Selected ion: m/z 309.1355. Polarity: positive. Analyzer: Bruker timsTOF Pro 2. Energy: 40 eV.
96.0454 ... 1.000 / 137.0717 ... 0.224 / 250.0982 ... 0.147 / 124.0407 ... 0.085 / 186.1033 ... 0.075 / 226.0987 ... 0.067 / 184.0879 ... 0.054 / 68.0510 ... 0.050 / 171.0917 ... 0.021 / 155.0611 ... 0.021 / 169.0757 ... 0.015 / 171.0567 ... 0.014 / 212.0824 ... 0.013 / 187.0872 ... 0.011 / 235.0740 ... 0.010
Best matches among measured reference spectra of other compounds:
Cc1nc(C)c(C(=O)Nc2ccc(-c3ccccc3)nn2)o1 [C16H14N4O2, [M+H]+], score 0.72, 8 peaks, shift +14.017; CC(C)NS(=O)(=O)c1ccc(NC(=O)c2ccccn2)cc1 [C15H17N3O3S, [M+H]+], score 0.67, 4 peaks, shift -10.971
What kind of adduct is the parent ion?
[M+H]+
Calc. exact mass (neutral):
308.1273
Proposed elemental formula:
C17H16N4O2
Assign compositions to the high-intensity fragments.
186.1033 C11H12N3+, 184.0879 C11H10N3+, 137.0717 C7H9N2O+, 124.0407 C6H6NO2+, 96.0454 C5H6NO+, 68.0510 C4H6N+
So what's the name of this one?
N,2,4-trimethyl-N-(6-phenylpyridazin-3-yl)-1,3-oxazole-5-carboxamide
Suggested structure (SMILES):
Cc1nc(C)c(C(=O)N(C)c2ccc(-c3ccccc3)nn2)o1
